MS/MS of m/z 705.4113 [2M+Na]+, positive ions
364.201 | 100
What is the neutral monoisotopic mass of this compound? 341.2103. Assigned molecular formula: C20H27N3O2. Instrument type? Bruker timsTOF Pro 2. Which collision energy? 40 eV. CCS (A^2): 259.1.
